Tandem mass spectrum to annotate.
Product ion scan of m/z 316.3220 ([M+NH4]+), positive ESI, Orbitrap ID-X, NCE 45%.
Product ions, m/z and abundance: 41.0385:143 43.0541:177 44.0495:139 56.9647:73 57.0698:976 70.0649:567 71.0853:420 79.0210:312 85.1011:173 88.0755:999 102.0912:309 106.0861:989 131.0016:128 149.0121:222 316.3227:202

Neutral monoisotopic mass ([M+NH4]+): 316.3220 - 18.0338 = 298.2882 Da
At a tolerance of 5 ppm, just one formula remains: C19H38O2, with +3.3 ppm error and an RDBE of 1.
Candidate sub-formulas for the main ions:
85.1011 C6H13+, loss of C13H29NO2
71.0853 C5H11+, loss of C14H31NO2
57.0698 C4H9+, loss of C15H33NO2; butyl cation
43.0541 C3H7+, loss of C16H35NO2
41.0385 C3H5+, loss of C16H37NO2
Can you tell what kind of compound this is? Fatty Acyls / Fatty acids and conjugates
Identified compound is Nonadecanoic acid; C19H38O2; CCCCCCCCCCCCCCCCCCC(=O)O
